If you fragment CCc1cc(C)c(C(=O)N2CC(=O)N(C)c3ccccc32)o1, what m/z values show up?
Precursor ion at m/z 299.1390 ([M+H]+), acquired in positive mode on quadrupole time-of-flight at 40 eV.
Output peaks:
up to 5%: m/z 79.0543 [C6H7+], 81.0700 [C6H9+], 92.0497 [C6H6N+], 122.0365 [C7H6O2+], 123.0807
5 to 30%: m/z 133.0766 [C8H9N2+], 161.0714 [C9H9N2O+]
over 30%: m/z 137.0602 [C8H9O2+]
Ion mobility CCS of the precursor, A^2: 168.8
